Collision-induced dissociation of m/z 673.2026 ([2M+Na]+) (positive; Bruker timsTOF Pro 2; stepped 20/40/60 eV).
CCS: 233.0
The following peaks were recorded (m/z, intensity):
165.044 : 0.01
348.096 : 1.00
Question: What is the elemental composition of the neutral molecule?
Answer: C15H17F2N3OS
